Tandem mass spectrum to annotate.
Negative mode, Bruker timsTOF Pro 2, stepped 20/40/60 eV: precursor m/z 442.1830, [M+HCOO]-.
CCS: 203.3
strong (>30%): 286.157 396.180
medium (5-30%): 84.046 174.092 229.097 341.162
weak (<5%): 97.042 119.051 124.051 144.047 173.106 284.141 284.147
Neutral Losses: CH2O2 (formic acid from the adduct) to 396.180
Formula: C19H23N7O3
Smiles: O=C(Cn1cnnn1)N1CCN(C(=O)c2ccc(CN3CCCC3=O)cc2)CC1
